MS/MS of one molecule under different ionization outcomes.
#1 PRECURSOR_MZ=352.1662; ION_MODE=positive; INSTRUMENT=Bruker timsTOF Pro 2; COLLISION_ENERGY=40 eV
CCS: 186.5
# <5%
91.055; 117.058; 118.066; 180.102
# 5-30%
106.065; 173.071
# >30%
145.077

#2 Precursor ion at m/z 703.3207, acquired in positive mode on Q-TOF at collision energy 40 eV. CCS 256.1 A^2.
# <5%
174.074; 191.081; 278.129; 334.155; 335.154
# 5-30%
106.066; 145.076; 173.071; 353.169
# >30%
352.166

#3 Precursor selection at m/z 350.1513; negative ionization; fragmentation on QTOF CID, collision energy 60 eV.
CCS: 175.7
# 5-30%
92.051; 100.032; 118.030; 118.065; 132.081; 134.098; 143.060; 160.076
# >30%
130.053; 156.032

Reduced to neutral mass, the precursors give 351.1589 from 352.1662 as [M+H]+; 351.1567 from 703.3207 as [2M+H]+; 351.1586 from 350.1513 as [M-H]-.
1. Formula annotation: C20H21N3O3
2. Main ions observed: from the [M-H]- precursor, 156.032 C9H4N2O-, 143.060 C9H7N2-, 134.098 C9H12N-, 100.032 C8H4-, 92.051 C6H6N-
3. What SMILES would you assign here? CC(Cc1ccc(NC(=O)Cc2nn(C)c3ccccc23)cc1)C(=O)O
